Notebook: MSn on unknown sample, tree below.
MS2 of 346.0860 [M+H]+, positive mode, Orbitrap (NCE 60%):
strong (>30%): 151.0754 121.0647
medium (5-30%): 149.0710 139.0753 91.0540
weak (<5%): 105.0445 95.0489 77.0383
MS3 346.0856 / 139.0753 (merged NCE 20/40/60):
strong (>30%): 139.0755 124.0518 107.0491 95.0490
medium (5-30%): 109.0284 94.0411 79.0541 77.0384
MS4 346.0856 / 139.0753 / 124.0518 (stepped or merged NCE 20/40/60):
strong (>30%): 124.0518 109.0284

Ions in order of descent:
C16H16N3O4S+, minus C8H5N3O2S gives C8H11O2+, minus CH3 gives C7H8O2+
FORMULA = C16H15N3O4S
SMILES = COc1ccc(CNc2ncnc3c(C(=O)O)csc23)c(OC)c1
